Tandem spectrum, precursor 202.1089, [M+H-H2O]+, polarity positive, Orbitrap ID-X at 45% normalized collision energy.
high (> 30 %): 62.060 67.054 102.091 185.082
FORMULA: C10H13N5O
FRAGMENTS: 185.082 C10H9N4+, 67.054 C5H7+
NEUTRAL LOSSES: H3N (ammonia) to 185.082
CLASS: Imidazopyrimidines
NP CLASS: Alkaloids / Pseudoalkaloids
SMILES: [nH]1cnc2ncnc(NCC=C(C)CO)c12
NAME: trans-Zeatin
REPORTED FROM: Zea mays, Solanum lycopersicum, among others
